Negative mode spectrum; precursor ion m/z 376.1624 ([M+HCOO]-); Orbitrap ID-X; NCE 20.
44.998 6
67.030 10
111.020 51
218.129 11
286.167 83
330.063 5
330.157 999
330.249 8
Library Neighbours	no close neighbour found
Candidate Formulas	C14H23F2N5S (-0.1 ppm), C16H21N5O3 (-0.7 ppm), C13H25ClF3N3O (+1.1 ppm), C11H22ClN9O (+1.9 ppm), C16H24ClF2N3 (+4.6 ppm); 18 CHNOPSFCl formulas within 5 ppm
Formula	C16H21N5O3
Fragments	330.157 C16H20N5O3-, 286.167 C15H20N5O-, 111.020 C4H3N2O2-
Smiles	CCCc1cc(C(=O)N2CCC(n3cc(C(=O)O)cn3)CC2)n[nH]1
